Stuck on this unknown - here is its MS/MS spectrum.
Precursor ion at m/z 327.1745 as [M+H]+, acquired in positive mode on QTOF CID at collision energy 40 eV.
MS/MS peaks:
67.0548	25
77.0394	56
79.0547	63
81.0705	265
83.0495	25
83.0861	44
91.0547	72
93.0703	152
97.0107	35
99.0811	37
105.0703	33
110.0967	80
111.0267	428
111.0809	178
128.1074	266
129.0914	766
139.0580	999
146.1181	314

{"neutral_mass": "326.1664", "precursor_ion": "C16H27N2O3S+", "fragments": "146.1181 C7H16NO2+; 139.0580 C8H11S+; 129.0914 C7H13O2+; 128.1074 C7H14NO+; 111.0267 C6H7S+", "formula": "C16H26N2O3S", "rdbe": "5", "groups": "alcohol, urea, thiophene", "smiles": "Cc1ccc(CC(C)NC(=O)NCC2(CO)CCOCC2)s1"}
